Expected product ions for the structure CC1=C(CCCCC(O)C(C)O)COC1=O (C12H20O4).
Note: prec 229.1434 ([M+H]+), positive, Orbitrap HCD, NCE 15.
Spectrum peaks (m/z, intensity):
peaks <- data.frame(mz = c(211.1334, 193.1225, 147.1168, 165.1275, 169.0861, 167.1067, 139.0754),
  int = c(1.000, 0.300, 0.272, 0.252, 0.207, 0.176, 0.176),
  label = c("C12H19O3+", "C12H17O2+", "C11H15+", "C11H17O+", "C9H13O3+", "C10H15O2+", "C8H11O2+"))
